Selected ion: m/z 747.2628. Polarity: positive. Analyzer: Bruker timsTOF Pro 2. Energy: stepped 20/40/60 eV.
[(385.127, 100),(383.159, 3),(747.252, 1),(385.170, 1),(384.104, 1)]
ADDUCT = [2M+Na]+
FORMULA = C20H18N4O3
FRAGMENTS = 385.127 C20H18N4NaO3+
